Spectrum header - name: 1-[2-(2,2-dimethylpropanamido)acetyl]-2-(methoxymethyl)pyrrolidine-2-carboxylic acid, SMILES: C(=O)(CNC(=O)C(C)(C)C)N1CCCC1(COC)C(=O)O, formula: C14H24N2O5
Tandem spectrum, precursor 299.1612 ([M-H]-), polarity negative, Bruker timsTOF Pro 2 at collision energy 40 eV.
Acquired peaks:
medium (5–30 %) | 82.067 [C5H8N-], 96.082 [C6H10N-]
tall (> 30 %) | 140.072 [C7H10NO2-]
